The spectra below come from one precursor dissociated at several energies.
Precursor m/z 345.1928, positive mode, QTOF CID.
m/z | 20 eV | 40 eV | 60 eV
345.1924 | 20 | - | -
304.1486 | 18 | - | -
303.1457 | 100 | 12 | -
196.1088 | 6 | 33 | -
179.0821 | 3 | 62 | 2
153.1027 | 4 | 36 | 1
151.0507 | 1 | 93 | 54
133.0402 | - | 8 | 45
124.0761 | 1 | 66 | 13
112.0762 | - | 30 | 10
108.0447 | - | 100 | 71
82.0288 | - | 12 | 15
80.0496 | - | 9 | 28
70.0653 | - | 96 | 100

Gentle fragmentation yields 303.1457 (C15H19N4O3+) as the main ion, while stronger fragmentation makes 70.0653 (C4H8N+) the main ion.
- Name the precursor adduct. [M+H]+
- Formula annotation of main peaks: 303.1457 C15H19N4O3+; 196.1088 C9H14N3O2+; 179.0821 C9H11N2O2+; 153.1027 C8H13N2O+; 151.0507 C7H7N2O2+; 133.0402 C7H5N2O+; 124.0761 C7H10NO+; 112.0762 C6H10NO+
- Neutral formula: C18H24N4O3
- Report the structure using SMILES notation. n1oc(C2CCCN2C(=O)NCc2ccc(OC(C)C)nc2)cc1C
- Identify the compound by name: 2-(3-methyl-1,2-oxazol-5-yl)-N-{[6-(propan-2-yloxy)pyridin-3-yl]methyl}pyrrolidine-1-carboxamide
